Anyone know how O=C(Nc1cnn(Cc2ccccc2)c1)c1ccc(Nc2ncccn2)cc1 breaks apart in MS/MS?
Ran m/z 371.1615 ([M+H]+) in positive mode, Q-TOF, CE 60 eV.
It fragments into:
91.0544 1.00 / 170.0719 0.21 / 198.0667 0.08 / 65.0387 0.05 / 143.0605 0.03
Collision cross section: 202.4
